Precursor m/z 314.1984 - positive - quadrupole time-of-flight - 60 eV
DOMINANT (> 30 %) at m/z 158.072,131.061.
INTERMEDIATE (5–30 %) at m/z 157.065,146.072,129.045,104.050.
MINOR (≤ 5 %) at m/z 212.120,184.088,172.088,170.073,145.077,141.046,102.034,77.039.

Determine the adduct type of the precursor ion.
[M+H]+
State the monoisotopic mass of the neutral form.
313.1903
Ion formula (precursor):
C17H24N5O+
Determine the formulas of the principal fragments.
158.072 C9H8N3+; 131.061 C8H7N2+; 129.045 C8H5N2+
Suggest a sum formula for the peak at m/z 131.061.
C8H7N2+
Composition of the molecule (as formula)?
C17H23N5O
Rings/DBs:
9
Functional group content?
aniline nitrogen, urea, benzene ring, piperidine, pyrimidine
What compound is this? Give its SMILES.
C1(N(C)C(=O)NCC)CCN(c2ncnc3ccccc23)CC1
